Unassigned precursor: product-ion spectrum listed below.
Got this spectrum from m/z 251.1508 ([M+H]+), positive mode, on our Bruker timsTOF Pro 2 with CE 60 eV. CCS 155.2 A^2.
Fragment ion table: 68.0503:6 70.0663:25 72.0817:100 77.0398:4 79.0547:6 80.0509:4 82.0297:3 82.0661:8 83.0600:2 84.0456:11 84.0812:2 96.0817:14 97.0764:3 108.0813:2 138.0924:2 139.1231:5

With [M+H]+ as the ion type, we get M = 251.1508 - 1.0073 = 250.1435.
Accurate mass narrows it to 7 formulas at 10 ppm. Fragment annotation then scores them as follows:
C12H18N4O2 +2.2 ppm, 100%
C9H19FN4O3 -2.4 ppm, 96%
C10H23N2O3P -4.4 ppm, 90%
C7H19ClN8 +5.6 ppm, 82%
Looks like C12H18N4O2 is the answer: fragments fit, +2.2 ppm, RDBE 6.
Fragments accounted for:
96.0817 C6H10N+, loss of C6H9N3O2
84.0456 C4H6NO+, loss of C8H13N3O
82.0661 C5H8N+, loss of C7H11N3O2
72.0817 C4H10N+, loss of C8H9N3O2
70.0663 C4H8N+, loss of C8H11N3O2; pyrrolinium (proline/pyrrolidine immonium)
Fragments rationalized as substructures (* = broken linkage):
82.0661 *CCN(*)CC=C
72.0817 *CN(*)CC=C
70.0663 *CN(*)CC=C
Candidate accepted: N(C)(Cc1nnc(C)o1)C1CCN(CC=C)C1=O, C12H18N4O2.
